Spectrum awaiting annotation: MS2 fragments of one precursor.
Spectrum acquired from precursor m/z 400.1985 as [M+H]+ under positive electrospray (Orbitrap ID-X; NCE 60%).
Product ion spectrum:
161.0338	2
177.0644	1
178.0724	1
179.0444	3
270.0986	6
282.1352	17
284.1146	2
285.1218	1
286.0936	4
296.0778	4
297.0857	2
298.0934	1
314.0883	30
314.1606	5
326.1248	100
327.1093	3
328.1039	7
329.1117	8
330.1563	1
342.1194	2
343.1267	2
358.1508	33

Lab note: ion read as [M+H]+, so M = 400.1985 - 1.0073 = 399.1912 Da.
We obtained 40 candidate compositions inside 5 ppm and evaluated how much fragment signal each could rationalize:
C12H27ClFN9O3 +0.7 ppm, 91%
C11H27FN9O4P +1.1 ppm, 94%
C20H25N5O4 +1.4 ppm, 97%
C16H30FNO9 +1.9 ppm, 94%
C12H29N7O6S +3.1 ppm, 96%
Final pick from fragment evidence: C20H25N5O4, at +1.4 ppm, RDBE 11.
So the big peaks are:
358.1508 C17H20N5O4+, loss of propene (C3H6)
329.1117 C15H15N5O4+, loss of C5H11
326.1248 C16H16N5O3+, loss of C4H10O
314.0883 C14H12N5O4+, loss of C6H14
282.1352 C15H16N5O+, loss of C5H10O3
Substructures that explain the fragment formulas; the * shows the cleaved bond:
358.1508 *N1c2nc(Nc3ccc(C(=O)O)cc3OC)ncc2N(C)C(=O)C1CC
329.1117 *C1C(=O)N(C)c2cnc(Nc3ccc(C(=O)O)cc3OC)nc2N1*
326.1248 *c1cc(C(=O)O)ccc1Nc1ncc2c(n1)N(*)C(CC)C(=O)N2C
Taken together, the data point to CCC1C(=O)N(C)c2cnc(Nc3ccc(C(=O)O)cc3OC)nc2N1C(C)C (C20H25N5O4).
